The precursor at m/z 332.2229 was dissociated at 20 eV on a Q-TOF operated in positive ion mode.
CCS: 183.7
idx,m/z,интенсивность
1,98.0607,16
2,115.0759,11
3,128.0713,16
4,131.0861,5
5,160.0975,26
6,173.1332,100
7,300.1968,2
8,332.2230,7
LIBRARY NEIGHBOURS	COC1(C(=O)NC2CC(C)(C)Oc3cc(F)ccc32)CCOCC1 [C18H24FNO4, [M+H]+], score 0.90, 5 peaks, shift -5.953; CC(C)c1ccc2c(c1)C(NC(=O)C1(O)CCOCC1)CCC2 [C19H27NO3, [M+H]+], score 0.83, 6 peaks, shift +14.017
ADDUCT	[M+H]+
FORMULA	C20H29NO3
FRAGMENTS	173.1332 C13H17+; 160.0975 C7H14NO3+; 128.0713 C6H10NO2+
SMILES	COC1(C(=O)NC2CCCc3ccc(C(C)C)cc32)CCOCC1
NAME	4-methoxy-N-[(1R)-7-(propan-2-yl)-1,2,3,4-tetrahydronaphthalen-1-yl]oxane-4-carboxamide
